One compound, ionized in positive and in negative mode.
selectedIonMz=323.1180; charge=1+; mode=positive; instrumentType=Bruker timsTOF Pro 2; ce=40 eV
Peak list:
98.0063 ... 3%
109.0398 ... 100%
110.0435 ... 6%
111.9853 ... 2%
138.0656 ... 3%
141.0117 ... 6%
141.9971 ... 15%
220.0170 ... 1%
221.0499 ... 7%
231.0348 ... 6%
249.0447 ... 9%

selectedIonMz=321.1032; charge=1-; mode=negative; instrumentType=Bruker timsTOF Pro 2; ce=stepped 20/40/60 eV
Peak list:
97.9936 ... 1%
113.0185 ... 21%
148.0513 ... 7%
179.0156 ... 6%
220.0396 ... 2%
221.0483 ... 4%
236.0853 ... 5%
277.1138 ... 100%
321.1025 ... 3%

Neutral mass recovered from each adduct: 322.1107 from 323.1180 as [M+H]+, 322.1105 from 321.1032 as [M-H]-.
{"formula": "C14H18N4O3S", "fragments": "from the [M+H]+ precursor, 249.0447 C10H9N4O2S+; 231.0348 C10H7N4OS+; 221.0499 C9H9N4OS+; 141.9971 C5H4NO2S+; 109.0398 C5H5N2O+", "smiles": "Cc1cc(C(=O)NCc2nc(C(=O)O)cs2)nn1C(C)(C)C"}
